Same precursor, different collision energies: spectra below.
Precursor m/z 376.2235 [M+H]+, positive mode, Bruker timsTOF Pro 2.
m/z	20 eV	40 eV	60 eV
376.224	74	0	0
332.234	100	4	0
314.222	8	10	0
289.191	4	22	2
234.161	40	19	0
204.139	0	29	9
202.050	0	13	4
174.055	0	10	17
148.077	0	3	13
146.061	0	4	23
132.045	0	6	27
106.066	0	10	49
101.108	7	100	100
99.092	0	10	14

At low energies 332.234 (C19H30N3O2+) dominates the spectrum; 101.108 (C5H13N2+) does so at high energies.
Formula: C20H29N3O4
Name: 3,3-dimethyl-2-({3-[2-(4-methylpiperazin-1-yl)-2-oxoethyl]phenyl}carbamoyl)butanoic acid
Smiles: CN1CCN(C(=O)Cc2cccc(NC(=O)C(C(=O)O)C(C)(C)C)c2)CC1
